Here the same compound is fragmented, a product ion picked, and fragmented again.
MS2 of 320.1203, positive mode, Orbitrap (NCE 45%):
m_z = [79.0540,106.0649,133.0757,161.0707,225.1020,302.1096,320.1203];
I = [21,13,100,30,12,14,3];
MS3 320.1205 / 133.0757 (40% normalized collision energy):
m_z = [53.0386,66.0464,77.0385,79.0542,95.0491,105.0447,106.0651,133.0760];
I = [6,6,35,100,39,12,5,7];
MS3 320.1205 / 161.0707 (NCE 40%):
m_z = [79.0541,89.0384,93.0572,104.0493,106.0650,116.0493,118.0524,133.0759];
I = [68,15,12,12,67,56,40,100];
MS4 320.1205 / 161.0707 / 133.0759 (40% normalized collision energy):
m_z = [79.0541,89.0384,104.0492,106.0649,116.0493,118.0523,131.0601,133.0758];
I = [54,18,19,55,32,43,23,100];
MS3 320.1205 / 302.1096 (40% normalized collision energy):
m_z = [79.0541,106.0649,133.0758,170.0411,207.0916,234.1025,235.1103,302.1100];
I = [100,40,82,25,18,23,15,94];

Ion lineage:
C16H16F2N3O2+, minus C8H7F2NO2 gives C8H9N2+
C16H16F2N3O2+, minus C7H7F2NO gives C9H9N2O+, minus CO gives C8H9N2+
C16H16F2N3O2+, minus H2O gives C16H14F2N3O+
adduct: [M+H]+
formula: C16H15F2N3O2
smiles: c1cc(NC(=O)c2ncnc3c2CCCC3)cc(OC(F)F)c1
